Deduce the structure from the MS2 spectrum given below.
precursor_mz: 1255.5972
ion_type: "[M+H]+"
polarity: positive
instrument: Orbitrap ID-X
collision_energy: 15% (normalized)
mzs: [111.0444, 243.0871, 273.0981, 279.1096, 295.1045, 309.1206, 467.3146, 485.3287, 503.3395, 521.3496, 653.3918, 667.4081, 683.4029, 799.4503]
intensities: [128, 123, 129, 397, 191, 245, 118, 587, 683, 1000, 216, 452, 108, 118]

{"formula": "C58H94O29", "np_class": "Terpenoids / Triterpenoids / Oleanane triterpenoids", "groups": "ester, alcohol, glycoside", "smiles": "O=C(OC1OCC(O)C(O)C1OC1OC(C)C(OC2OCC(O)C(O)C2O)C(O)C1O)C12CCC(C)(C)CC1C1=CCC3C4(C)CC(O)C(OC5OC(COC6OC(CO)C(O)C(O)C6O)C(O)C(O)C5O)C(CO)(CO)C4CCC3(C)C1(C)CC2O", "name": "Deapi-platycodin D3"}
